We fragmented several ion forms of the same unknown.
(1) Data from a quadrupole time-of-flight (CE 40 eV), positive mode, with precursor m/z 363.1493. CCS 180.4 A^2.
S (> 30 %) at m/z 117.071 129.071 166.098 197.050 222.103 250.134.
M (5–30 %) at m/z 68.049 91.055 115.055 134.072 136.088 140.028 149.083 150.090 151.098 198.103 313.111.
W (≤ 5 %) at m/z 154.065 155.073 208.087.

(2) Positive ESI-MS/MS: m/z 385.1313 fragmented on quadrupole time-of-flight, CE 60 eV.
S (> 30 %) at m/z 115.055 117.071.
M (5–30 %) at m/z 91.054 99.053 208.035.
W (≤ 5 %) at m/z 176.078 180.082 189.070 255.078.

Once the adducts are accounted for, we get 362.1420 from 363.1493 as [M+H]+; 362.1421 from 385.1313 as [M+Na]+.
Give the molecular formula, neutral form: C17H22N4O3S. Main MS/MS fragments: from the [M+Na]+ precursor, 176.078 C7H11N3NaO+; 117.071 C9H9+; 91.054 C7H7+. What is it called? N-[2-(methoxymethyl)-5H,6H,7H,8H-[1,2,4]triazolo[1,5-a]pyridin-8-yl]-2,3-dihydro-1H-indene-2-sulfonamide. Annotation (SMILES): COCc1nc2n(n1)CCCC2NS(=O)(=O)C1Cc2ccccc2C1.
